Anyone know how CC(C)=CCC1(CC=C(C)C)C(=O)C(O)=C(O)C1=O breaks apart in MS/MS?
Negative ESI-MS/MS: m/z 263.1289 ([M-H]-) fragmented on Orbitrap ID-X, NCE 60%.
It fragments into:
125.9950 100
151.0028 53
123.0080 23
193.0496 21
139.0028 14
124.9873 14
137.9950 12
96.9924 11
179.0340 10
151.0391 9
41.0027 9
165.0547 9
111.0080 5
67.0183 3
194.0573 3
